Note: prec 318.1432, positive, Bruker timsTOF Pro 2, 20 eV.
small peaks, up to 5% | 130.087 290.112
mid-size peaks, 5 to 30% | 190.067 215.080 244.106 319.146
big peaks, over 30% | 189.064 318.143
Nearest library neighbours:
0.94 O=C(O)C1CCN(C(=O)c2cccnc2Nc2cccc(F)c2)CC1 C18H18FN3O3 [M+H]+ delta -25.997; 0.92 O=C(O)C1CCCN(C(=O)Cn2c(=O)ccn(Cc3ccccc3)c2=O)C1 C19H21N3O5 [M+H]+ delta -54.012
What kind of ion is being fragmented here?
[M+H]+
Determine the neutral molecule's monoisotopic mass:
317.1351
Possible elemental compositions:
C9H16FN9O3 (-0.3 ppm), C14H18F3N3O2 (+2.6 ppm), C19H21ClFN (+4.0 ppm), C16H19N3O4 (-5.1 ppm), C13H20FN3O5 (-8.8 ppm); 38 CHNOPSFCl formulas within 10 ppm
Predicted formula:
C14H18F3N3O2
Peak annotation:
244.106 C11H13F3N3+, 215.080 C10H10F3N2+, 189.064 C8H8F3N2+, 130.087 C6H12NO2+
Annotation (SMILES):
CCOC(=O)CN1CCN(c2ccc(C(F)(F)F)cn2)CC1
Name:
ethyl 2-{4-[5-(trifluoromethyl)pyridin-2-yl]piperazin-1-yl}acetate
